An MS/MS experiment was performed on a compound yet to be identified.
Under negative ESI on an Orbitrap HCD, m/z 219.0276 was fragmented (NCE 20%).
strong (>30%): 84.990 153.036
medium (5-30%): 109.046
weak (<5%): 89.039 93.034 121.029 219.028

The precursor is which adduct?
[M-H]-
What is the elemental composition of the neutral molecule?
C9H7F3O3
Molecule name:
4-[(TRIFLUOROMETHOXY)METHYL]BENZOIC ACID
Can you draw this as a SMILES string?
O=C(O)c1ccc(COC(F)(F)F)cc1
